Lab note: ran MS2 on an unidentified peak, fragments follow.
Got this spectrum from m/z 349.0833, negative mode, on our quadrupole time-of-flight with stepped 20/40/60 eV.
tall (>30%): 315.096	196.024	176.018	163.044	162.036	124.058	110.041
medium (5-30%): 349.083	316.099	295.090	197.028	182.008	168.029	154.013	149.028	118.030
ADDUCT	[M-H]-
FORMULA	C17H16F2N2O2S
RDBE	10
SMILES	Cc1ccc(NC(=O)CSCC(=O)Nc2ccccc2F)cc1F
NAME	N-(3-fluoro-4-methylphenyl)-2-({[(2-fluorophenyl)carbamoyl]methyl}sulfanyl)acetamide
